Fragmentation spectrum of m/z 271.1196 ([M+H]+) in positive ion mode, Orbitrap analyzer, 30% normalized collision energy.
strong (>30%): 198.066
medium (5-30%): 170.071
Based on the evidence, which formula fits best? C14H14N4O2. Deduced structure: c1(Nc2cccc(C(=O)N3CC(O)C3)c2)ncccn1.
